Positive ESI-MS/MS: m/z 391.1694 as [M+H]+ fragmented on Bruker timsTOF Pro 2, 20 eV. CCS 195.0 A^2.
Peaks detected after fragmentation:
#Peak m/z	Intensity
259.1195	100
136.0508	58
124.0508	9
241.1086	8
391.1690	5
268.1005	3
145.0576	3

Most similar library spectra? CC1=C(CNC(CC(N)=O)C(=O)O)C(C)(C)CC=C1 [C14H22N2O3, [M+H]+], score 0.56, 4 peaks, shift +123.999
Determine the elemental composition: C18H20F2N6O2
Top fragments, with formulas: 268.1005 C11H12F2N5O+, 259.1195 C13H15N4O2+, 241.1086 C13H13N4O+, 136.0508 C6H6N3O+, 124.0508 C5H6N3O+
Which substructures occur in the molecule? amide; methoxy; benzene ring; pyrazole
Any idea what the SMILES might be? COc1ccccc1NC(=O)c1c(C)n[nH]c1NCc1cnn(CC(F)F)c1
